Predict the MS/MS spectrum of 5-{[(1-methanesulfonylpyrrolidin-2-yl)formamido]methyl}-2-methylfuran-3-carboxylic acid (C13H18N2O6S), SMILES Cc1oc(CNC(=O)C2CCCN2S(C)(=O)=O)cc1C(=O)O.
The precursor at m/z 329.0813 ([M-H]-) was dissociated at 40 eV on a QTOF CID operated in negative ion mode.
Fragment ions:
strong (>30%): 78.986 [CH3O2S-] 110.061 [C6H8NO-] 174.024 [C6H8NO3S-]
medium (5-30%): 63.963 [O2S-] 81.022 [C4H3NO-] 108.046 [C6H6NO-] 113.071 [C5H9N2O-] 189.102 [C11H13N2O-] 207.114 [C11H15N2O2-]
weak (<5%): 93.034 [C6H5O-] 120.012 [C3H6NO2S-] 138.055 [C7H8NO2-]
CCS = 175.3
